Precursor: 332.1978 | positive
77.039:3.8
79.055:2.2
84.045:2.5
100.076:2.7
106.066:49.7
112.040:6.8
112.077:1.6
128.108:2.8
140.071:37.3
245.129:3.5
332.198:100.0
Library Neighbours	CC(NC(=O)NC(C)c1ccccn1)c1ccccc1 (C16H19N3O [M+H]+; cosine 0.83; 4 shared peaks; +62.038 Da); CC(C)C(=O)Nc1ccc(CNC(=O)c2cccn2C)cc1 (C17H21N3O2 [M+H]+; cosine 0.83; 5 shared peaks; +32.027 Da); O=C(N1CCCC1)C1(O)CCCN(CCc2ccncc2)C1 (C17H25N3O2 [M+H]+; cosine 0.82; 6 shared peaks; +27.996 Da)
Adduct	[M+H]+
Candidate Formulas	C13H28F3N3OS (0.0 ppm), C18H25N3O3 (+2.8 ppm), C16H22FN7 (-4.7 ppm), C14H29F3NO2P (+5.2 ppm); 23 CHNOPSFCl formulas within 10 ppm
Formula	C18H25N3O3
Precursor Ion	C18H26N3O3+
Fragments	245.129 C14H17N2O2+; 140.071 C7H10NO2+; 112.040 C5H6NO2+; 106.066 C7H8N+; 77.039 C6H5+
Smiles	O=C(NCCCN1CCOCC1)C1CC(=O)N(c2ccccc2)C1
Name	N-[3-(morpholin-4-yl)propyl]-5-oxo-1-phenylpyrrolidine-3-carboxamide
Instrument	Bruker timsTOF Pro 2
Collision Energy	20/40/60 eV combined
Ccs	171.3
